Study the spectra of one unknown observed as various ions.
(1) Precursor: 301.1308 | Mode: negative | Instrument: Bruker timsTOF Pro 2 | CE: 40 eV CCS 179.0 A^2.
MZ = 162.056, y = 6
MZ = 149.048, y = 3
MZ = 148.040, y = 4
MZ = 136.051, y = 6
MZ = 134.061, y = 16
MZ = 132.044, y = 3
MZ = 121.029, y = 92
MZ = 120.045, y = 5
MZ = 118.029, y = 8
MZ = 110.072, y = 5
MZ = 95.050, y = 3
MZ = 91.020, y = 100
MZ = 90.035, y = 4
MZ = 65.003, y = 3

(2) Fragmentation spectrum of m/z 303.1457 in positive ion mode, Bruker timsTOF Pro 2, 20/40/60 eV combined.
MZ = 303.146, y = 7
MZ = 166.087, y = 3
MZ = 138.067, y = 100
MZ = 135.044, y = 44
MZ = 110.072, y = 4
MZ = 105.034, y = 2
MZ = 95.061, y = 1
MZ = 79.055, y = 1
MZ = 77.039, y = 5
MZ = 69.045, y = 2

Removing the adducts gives 302.1381 from 301.1308 as [M-H]-, 302.1384 from 303.1457 as [M+H]+.
Q: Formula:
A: C15H18N4O3
Q: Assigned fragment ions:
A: from the [M-H]- precursor, 162.056 C9H8NO2-; 134.061 C8H8NO-; 121.029 C7H5O2-; 118.029 C7H4NO-; 91.020 C6H3O-
Q: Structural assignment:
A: c12ccc(CN(C)C(=O)Nc3cc(C)nn3C)cc1OCO2
